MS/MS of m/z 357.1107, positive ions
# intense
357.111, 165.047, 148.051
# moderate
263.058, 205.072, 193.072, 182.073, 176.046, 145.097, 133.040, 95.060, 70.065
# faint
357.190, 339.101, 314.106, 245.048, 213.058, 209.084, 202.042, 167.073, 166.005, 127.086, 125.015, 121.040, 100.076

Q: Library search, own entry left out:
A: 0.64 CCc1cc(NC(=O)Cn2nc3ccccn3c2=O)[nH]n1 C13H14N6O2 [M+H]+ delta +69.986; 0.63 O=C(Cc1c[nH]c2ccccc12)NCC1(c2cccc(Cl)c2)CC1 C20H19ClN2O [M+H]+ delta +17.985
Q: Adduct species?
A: [M+H]+
Q: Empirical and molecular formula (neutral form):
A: C18H17ClN4O2
Q: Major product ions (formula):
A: 176.046 C8H6N3O2+, 165.047 C10H10Cl+, 148.051 C7H6N3O+
Q: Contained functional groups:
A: amide; benzene ring; pyridine; pyrrolidine; aryl chloride
Q: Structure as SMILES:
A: O=C(Cn1nc2ccccn2c1=O)N1CCCC1c1ccccc1Cl
Q: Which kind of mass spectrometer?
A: Orbitrap ID-X
Q: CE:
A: NCE 20%
